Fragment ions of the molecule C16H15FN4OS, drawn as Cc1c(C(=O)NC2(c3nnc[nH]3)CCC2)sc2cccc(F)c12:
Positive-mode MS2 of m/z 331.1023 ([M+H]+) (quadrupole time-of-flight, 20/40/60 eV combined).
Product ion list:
Big peaks (30-100%): [122.072 [C6H8N3+]; 165.017 [C9H6FS+]; 193.012 [C10H6FOS+]]
Mid-size peaks (5-30%): [145.011 [C9H5S+]; 331.103 [C16H16FN4OS+]]
CCS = 177.6
